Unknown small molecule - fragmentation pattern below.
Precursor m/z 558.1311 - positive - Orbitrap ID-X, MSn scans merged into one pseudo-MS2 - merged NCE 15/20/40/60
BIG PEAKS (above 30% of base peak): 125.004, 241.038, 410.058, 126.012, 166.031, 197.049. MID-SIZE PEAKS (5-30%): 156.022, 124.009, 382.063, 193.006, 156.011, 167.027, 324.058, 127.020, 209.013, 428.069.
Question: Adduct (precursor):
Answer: [M+H]+
Question: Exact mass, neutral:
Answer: 557.1250
Question: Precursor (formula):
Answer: C21H28N5O9S2+
Question: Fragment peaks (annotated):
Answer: 410.058 C15H16N5O5S2+; 241.038 C8H9N4O3S+; 166.031 C6H6N4S+; 126.012 C4H4N3S+; 125.004 C4H3N3S+
Question: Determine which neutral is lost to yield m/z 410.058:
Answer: C6H12O4
Question: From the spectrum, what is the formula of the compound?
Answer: C21H27N5O9S2
Question: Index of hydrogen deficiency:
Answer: 11
Question: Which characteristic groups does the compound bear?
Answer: ester, amide, lactam, methoxy, thioether, thiazole
Question: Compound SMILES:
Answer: C1(C(=O)OC(C)OC(=O)OC(C)C)=C(COC)CSC2C(NC(=O)C(=NOC)c3csc(N)n3)C(=O)N12
Question: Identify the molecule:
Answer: cefpodoxime proxetil
